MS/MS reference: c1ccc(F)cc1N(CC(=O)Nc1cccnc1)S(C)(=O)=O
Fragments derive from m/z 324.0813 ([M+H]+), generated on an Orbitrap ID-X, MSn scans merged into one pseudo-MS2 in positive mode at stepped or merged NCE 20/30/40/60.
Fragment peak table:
* mz:51.023 y:3
* mz:56.049 y:4
* mz:66.034 y:6
* mz:75.023 y:15
* mz:77.038 y:2
* mz:78.034 y:7
* mz:79.042 y:6
* mz:93.045 y:6
* mz:94.029 y:4
* mz:95.029 y:3
* mz:96.038 y:9
* mz:97.045 y:6
* mz:113.040 y:7
* mz:121.039 y:100
* mz:123.035 y:8
* mz:124.056 y:47
* mz:125.063 y:37
* mz:245.096 y:6
* mz:324.081 y:50
